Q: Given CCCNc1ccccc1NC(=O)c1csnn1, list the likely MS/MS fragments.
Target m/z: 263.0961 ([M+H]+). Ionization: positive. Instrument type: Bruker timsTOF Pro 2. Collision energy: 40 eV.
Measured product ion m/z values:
192.036	137
173.072	434
160.064	454	C9H8N2O+
159.056	377	C9H7N2O+
131.061	848	C8H7N2+
121.077	527	C7H9N2+
119.061	641	C7H7N2+
108.069	756	C6H8N2+
107.061	441	C6H7N2+
104.050	133	C7H6N+
92.050	228	C6H6N+
84.975	999
